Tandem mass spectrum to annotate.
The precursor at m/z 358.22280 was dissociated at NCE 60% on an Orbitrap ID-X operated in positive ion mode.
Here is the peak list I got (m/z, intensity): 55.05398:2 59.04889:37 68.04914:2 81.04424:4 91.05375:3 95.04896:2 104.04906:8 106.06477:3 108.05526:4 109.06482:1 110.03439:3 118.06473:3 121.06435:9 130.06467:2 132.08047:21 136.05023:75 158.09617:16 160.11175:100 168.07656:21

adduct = [M+H]+
formula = C19H27N5O2
groups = methoxy; aniline nitrogen; urea; benzene ring; piperidine; pyrazole
smiles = COCCn1ccc(NC(=O)N(C)C2CCCN(c3ccccc3)C2)n1
name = 3-[1-(2-methoxyethyl)-1H-pyrazol-3-yl]-1-methyl-1-(1-phenylpiperidin-3-yl)urea
